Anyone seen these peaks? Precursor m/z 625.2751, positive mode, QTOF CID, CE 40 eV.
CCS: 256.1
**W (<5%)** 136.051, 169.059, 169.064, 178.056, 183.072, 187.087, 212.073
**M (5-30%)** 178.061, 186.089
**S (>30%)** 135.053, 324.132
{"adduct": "[2M+Na]+", "formula": "C16H19N3O3", "fragments": "324.132 C16H19N3NaO3+; 186.089 C10H13NNaO+; 178.061 C8H8N3O2+; 135.053 C5H8N2NaO+", "groups": "alcohol; urea; benzene ring", "smiles": "Cc1nc(NC(=O)NC2(CO)CCc3ccccc32)oc1C", "name": "3-(4,5-dimethyl-1,3-oxazol-2-yl)-1-[1-(hydroxymethyl)-2,3-dihydro-1H-inden-1-yl]urea"}
